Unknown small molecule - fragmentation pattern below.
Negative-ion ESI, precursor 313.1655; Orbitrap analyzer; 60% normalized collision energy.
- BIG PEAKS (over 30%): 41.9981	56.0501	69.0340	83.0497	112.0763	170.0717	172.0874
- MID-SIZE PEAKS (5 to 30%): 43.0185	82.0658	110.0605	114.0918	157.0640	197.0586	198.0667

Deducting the [M-H]- adduct from the precursor gives 313.1655 + 1.0073 = 314.1728 Da.
17 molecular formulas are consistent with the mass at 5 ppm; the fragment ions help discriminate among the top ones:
C10H19FN10O +0.1 ppm, 82%
C12H22F4N4O -0.6 ppm, 62%
C9H26N6O4S -2.7 ppm, 56%
C10H27N4O5P +2.8 ppm, 56%
C17H22N4O2 -4.8 ppm, 100%
Record: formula C17H22N4O2; mass accuracy -4.8 ppm; RDBE 9; chosen by fragment support.
Key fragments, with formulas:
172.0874 C10H10N3-, loss of C7H11NO2
170.0717 C10H8N3-, loss of C7H13NO2
112.0763 C6H10NO-, loss of C11H11N3O
56.0501 C3H6N-, loss of C14H15N3O2
41.9981 CNO-, loss of C16H21N3O; cyanate
The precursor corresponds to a C17H22N4O2 species with structure Cn1ccnc1-c1cccc(NC(=O)N2CCCC(CO)C2)c1.
